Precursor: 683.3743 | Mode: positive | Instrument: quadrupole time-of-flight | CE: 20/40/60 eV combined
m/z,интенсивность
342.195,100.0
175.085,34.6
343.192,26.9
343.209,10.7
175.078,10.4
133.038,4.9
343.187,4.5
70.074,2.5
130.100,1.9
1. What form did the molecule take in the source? [2M+H]+
2. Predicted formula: C18H23N5O2
3. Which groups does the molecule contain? amide, methoxy, pyridine, pyrrolidine, imidazole
4. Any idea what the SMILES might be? COC1CC(c2ncc[nH]2)N(C(=O)c2ccc(NCC3CC3)nc2)C1
5. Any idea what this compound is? N-(cyclopropylmethyl)-5-[(4R)-2-(1H-imidazol-2-yl)-4-methoxypyrrolidine-1-carbonyl]pyridin-2-amine
